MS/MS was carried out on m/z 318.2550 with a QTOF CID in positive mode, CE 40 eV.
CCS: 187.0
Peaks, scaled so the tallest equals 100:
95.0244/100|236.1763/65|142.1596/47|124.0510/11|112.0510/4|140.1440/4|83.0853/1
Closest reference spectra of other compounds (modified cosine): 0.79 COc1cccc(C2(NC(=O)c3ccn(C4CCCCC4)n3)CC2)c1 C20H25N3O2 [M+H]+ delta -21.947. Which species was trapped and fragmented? [M+H]+. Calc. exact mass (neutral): 317.2467. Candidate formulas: C16H32FN3O2 (-0.4 ppm), C18H36ClNO (-2.6 ppm), C19H31N3O (+3.2 ppm), C16H35N3OS (-7.4 ppm), C12H28FN9 (+8.0 ppm); 6 CHNOPSFCl formulas within 10 ppm. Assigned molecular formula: C19H31N3O. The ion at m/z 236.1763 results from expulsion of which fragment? C6H10. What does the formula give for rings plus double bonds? 6. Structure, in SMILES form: CC(C)(C)CC1CCN(C(=O)c2ccn(C3CCCCC3)n2)C1.
